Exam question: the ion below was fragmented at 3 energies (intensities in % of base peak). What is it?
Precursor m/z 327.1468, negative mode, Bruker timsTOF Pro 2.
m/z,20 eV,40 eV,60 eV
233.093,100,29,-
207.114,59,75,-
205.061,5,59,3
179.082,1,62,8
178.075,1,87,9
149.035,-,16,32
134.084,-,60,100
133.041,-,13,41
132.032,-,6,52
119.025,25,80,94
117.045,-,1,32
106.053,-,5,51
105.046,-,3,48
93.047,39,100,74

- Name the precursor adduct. [M-H]-
- Fragment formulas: 233.093 C12H13N2O3-; 207.114 C11H15N2O2-; 205.061 C10H9N2O3-; 179.082 C9H11N2O2-; 178.075 C9H10N2O2-; 119.025 C6H3N2O-; 105.046 C6H5N2-; 93.047 C5H5N2-
- What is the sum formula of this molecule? C17H20N4O3
- What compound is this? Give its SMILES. CCNc1ccc(C(=O)OCC)cc1NC(=O)Cc1cncnc1
